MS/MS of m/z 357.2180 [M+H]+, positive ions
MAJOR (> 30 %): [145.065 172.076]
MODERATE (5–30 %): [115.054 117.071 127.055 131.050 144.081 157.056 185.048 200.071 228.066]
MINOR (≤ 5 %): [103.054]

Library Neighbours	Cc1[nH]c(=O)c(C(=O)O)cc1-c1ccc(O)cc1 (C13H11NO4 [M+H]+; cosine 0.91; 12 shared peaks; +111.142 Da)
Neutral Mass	356.2100
Formula	C21H28N2O3
Groups	amide, phenol, benzene ring, pyridine
Smiles	CCC(CC)CN(CC)C(=O)c1cc(-c2ccc(O)cc2)c(C)[nH]c1=O
Instrument	Bruker timsTOF Pro 2
Collision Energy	60 eV
Ccs	191.0
